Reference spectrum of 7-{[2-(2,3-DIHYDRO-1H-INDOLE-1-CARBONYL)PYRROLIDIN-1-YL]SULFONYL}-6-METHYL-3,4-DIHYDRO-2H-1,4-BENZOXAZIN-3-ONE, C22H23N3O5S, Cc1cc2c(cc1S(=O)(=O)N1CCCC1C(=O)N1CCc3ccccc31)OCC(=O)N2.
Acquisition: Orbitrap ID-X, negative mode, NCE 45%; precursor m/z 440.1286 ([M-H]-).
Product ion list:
big peaks, over 30%: 161.047 [C9H7NO2-],177.042 | mid-size peaks, 5 to 30%: 225.009 [C9H7NO4S-],440.128 [C22H22N3O5S-],226.017 [C9H8NO4S-],95.037 [C5H5NO-],82.029 [C4H4NO-],162.055 [C9H8NO2-] | small peaks, up to 5%: 123.032
